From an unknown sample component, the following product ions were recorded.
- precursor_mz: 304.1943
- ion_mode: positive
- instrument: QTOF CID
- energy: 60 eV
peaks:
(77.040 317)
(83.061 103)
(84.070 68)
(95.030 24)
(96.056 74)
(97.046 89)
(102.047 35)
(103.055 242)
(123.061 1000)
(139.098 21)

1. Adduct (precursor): [M+H]+
2. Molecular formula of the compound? C16H22FN5
3. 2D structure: Cc1nc(CN2CCN(Cc3ccc(F)c(C)c3)CC2)n[nH]1
4. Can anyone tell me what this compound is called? 1-[(4-fluoro-3-methylphenyl)methyl]-4-[(5-methyl-1H-1,2,4-triazol-3-yl)methyl]piperazine
